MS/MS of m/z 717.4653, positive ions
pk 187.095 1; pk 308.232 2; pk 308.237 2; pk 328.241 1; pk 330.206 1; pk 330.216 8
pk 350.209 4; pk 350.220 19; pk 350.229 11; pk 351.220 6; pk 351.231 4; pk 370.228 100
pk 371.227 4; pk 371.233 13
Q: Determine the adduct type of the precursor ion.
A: [2M+Na]+
Q: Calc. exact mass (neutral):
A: 347.2384
Q: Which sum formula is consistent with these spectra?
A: C17H31F2N3O2
Q: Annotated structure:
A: CC(C)CC(=O)N1CCN(CCC(C(F)F)N2CCOCC2)CC1
Q: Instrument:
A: Bruker timsTOF Pro 2
Q: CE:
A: 40 eV
Q: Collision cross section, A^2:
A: 279.5
